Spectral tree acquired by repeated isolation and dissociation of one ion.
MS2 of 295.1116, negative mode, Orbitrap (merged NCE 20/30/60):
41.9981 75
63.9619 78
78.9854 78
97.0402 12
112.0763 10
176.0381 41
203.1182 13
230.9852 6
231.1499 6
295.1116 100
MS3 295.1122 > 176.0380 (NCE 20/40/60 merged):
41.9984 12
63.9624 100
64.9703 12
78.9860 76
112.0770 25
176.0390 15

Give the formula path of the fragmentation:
C14H19N2O3S- -(C8H9N)-> C6H10NO3S-
{"adduct": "[M-H]-", "formula": "C14H20N2O3S", "smiles": "O=C(N)C1(NCc2cccc(C)c2)CCS(=O)(=O)CC1"}
